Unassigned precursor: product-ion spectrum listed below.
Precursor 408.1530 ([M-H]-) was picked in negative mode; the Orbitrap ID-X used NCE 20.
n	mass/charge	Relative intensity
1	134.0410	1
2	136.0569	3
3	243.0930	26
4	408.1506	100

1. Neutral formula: C23H21F2N3O2
2. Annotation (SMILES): Cc1cc(CNC(=O)c2cncc(C(=O)NCc3ccc(F)c(C)c3)c2)ccc1F
